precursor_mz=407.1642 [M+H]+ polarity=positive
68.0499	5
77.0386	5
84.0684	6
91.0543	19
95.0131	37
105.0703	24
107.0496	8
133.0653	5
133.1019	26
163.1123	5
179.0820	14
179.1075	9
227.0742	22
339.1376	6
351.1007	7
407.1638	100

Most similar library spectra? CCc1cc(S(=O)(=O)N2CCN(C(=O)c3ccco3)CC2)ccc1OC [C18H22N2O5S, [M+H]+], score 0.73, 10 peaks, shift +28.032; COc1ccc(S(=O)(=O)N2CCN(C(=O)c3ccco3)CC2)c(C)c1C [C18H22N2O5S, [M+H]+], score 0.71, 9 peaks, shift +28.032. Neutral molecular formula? C20H26N2O5S. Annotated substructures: amide; methoxy; sulfonamide; benzene ring; piperazine; furan. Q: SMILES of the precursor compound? COc1ccc(S(=O)(=O)N2CCN(C(=O)c3ccco3)CC2)cc1C(C)(C)C. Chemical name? 1-(3-tert-butyl-4-methoxybenzenesulfonyl)-4-(furan-2-carbonyl)piperazine. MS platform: Bruker timsTOF Pro 2. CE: 20/40/60 eV combined. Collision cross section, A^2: 198.0.
